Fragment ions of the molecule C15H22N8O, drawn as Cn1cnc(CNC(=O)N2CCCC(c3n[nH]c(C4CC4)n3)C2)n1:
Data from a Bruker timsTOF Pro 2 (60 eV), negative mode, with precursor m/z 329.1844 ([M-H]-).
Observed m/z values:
191.131:100[C10H15N4-] 189.114:13[C10H13N4-] 160.087:4[C9H10N3-] 148.087:3[C8H10N3-] 147.081:7 134.072:36[C7H8N3-] 122.072:82[C6H8N3-] 121.064:34
Collision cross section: 176.4
